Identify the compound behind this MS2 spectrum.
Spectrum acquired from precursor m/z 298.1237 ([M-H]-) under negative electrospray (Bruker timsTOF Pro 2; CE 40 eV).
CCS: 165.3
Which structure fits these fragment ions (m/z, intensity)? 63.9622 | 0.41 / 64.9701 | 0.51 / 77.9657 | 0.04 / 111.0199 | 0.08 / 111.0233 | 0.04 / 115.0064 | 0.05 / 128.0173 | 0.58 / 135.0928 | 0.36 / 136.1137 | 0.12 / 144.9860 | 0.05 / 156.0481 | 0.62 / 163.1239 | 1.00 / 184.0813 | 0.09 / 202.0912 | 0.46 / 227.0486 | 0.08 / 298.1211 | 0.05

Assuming [M-H]-, subtracting the adduct gives 298.1237 + 1.0073 = 299.1310 Da for the neutral.
Formula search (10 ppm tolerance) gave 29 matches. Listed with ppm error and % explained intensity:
C10H22FN3O4S -1.8 ppm, 65%
C13H21N3O3S +2.1 ppm, 99%
C8H16F3N7O2 -2.6 ppm, 49%
C11H26NO4PS -3.5 ppm, 64%
C9H20F2N5O2P -4.3 ppm, 63%
The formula C13H21N3O3S best accounts for the observed fragments, at +2.1 ppm and RDBE 5.
Annotated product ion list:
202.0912 C9H16NO2S-, loss of C4H4N2O
184.0813 C9H14NOS-, loss of C4H6N2O2
156.0481 C7H10NOS-, loss of C6H10N2O2
136.1137 C9H14N-, loss of C4H6N2O3S
128.0173 C5H6NOS-, loss of C8H14N2O2
64.9701 HO2S-, loss of C13H19N3O
63.9622 O2S-, loss of C13H20N3O
Substructures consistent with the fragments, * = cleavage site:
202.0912 *S(=O)(=O)NC(C1CCC1)C1CCC1
136.1137 *NC(C1CCC1)C1CCC1
The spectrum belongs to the C13H21N3O3S compound Cc1onc(N)c1S(=O)(=O)NC(C1CCC1)C1CCC1.
